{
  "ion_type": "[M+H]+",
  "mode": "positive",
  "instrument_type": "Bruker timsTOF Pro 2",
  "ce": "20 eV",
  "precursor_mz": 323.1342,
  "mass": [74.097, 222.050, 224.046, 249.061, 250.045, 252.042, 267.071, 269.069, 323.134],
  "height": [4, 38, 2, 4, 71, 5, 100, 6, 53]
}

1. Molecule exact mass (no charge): 322.1264
2. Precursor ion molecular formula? C15H20FN4OS+
3. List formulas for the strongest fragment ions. 267.071 C11H12FN4OS+, 250.045 C11H9FN3OS+, 222.050 C10H9FN3S+
4. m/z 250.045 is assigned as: C11H9FN3OS+
5. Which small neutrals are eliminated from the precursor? C4H8 (butene) to 267.071
6. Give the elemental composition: C15H19FN4OS
7. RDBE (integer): 8
8. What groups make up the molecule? amide; aniline nitrogen; benzene ring; aryl fluoride
9. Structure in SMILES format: CC(C)(C)NC(=O)CNc1nnc(Cc2ccc(F)cc2)s1
